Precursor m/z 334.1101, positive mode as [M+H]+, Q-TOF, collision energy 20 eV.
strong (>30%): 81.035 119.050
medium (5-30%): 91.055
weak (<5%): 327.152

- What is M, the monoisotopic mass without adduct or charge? 333.1035
- Formula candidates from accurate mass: C17H19NO4S (-2.0 ppm), C7H21Cl2N9S (+3.2 ppm), C11H25Cl2N3O2S (-4.9 ppm), C14H21Cl2N3O2 (+5.2 ppm), C13H21ClN3O3P (+5.8 ppm); 67 CHNOPSFCl formulas within 10 ppm
- What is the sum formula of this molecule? C17H19NO4S
- formula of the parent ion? C17H20NO4S+
- What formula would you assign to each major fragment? 119.050 C8H7O+; 91.055 C7H7+; 81.035 C5H5O+
- Annotation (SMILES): Cc1ccccc1C(=O)N(Cc1ccco1)C1CCS(=O)(=O)C1
- Compound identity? N-(1,1-dioxo-1lambda6-thiolan-3-yl)-N-[(furan-2-yl)methyl]-2-methylbenzamide
